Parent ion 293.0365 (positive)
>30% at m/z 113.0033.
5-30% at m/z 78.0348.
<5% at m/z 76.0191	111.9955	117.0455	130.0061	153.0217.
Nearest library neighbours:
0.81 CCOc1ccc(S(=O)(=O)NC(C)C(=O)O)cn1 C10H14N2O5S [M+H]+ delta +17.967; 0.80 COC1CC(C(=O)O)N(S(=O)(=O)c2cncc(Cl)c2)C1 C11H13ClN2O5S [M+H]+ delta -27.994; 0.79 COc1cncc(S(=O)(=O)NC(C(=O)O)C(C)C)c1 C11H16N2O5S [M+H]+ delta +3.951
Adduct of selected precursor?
[M+H]+
Which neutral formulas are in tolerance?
C7H7F2N6O3P (+2.4 ppm), C10H13ClN2O4S (+2.6 ppm), C13H10Cl2N4 (+3.3 ppm), C8H15ClF2N2OS2 (+3.4 ppm), C9H8N8S2 (-7.2 ppm); 70 CHNOPSFCl formulas within 10 ppm
Formula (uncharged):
C10H13ClN2O4S
Calculated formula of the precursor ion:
C10H14ClN2O4S+
Give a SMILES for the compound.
CCCC(NS(=O)(=O)c1cncc(Cl)c1)C(=O)O
Which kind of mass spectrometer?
Bruker timsTOF Pro 2
CE:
60 eV
